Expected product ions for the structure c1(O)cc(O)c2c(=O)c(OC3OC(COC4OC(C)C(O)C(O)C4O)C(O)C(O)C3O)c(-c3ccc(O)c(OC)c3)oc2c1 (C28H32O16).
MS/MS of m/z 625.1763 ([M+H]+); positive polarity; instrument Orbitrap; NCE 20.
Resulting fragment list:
abundant [> 30 %]:
317.0656 [C16H13O7+]
less abundant [5–30 %]:
129.0544 [C6H9O3+] / 85.0282 [C4H5O2+]
low abundance [≤ 5 %]:
71.0489 [C4H7O+]
